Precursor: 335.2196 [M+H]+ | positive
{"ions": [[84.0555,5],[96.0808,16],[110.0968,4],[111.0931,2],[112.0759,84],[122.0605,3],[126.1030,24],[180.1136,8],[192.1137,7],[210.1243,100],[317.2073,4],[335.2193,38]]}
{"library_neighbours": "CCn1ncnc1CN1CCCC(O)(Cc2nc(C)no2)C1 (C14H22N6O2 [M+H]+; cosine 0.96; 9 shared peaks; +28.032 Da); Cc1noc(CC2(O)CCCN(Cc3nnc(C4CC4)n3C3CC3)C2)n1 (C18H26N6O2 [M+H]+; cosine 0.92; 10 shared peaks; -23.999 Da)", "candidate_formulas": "C16H26N6O2 (+1.8 ppm), C14H31N4O3P (-3.2 ppm), C21H28F2O (+4.5 ppm), C16H28F6 (+8.4 ppm), C17H31FO5 (-9.7 ppm); 23 CHNOPSFCl formulas within 10 ppm", "formula": "C16H26N6O2", "groups": "alcohol, tertiary amine, piperidine", "smiles": "CCCn1c(C)nnc1CN1CCCC(O)(Cc2nc(C)no2)C1", "instrument": "Bruker timsTOF Pro 2", "collision_energy": "20/40/60 eV combined", "ccs": "181.0"}
